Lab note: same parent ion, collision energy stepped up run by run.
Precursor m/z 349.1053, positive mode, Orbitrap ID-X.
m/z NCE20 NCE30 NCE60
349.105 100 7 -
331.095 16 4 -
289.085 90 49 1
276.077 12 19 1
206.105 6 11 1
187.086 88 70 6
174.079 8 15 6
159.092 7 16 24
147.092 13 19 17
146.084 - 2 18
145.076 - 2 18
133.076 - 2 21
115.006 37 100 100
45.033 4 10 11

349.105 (C16H18ClN4O3+) dominates at low energy and 115.006 (C4H4ClN2+) at high energy.
By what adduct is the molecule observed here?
[M+H]+
Major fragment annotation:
331.095 C16H16ClN4O2+, 289.085 C14H14ClN4O+, 187.086 C11H11N2O+, 159.092 C10H11N2+, 147.092 C9H11N2+, 146.084 C9H10N2+, 145.076 C9H9N2+, 133.076 C8H9N2+
Based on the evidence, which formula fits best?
C16H17ClN4O3
Putative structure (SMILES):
COCC(=O)N1CCc2cc(NC(=O)Cn3cc(Cl)cn3)ccc21
